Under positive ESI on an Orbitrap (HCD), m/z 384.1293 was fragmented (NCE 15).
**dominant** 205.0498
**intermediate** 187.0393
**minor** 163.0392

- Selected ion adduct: [M+NH4]+
- Neutral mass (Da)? 366.0951
- Formula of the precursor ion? C17H22NO9+
- Major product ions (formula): 205.0498 C11H9O4+, 187.0393 C11H7O3+
- Determine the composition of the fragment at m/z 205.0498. C11H9O4+
- Mass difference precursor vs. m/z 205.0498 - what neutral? C6H13NO5
- Formula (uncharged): C17H18O9
- What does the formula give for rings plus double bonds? 9
- Is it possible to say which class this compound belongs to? Organic oxygen compounds > Organooxygen compounds > Carbohydrates and carbohydrate conjugates
- Groups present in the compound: carboxylic acid, alcohol, glycoside, benzene ring, furan
- Molecular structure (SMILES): C(=CC(=O)O)c1ccc2occc2c1OC1OC(CO)C(O)C(O)C1O
